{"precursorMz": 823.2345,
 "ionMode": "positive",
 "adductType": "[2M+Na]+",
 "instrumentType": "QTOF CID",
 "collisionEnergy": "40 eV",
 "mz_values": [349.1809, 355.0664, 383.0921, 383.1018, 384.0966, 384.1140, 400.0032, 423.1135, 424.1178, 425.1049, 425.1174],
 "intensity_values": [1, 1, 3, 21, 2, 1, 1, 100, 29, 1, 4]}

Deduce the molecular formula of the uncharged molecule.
C21H18F2N2O4
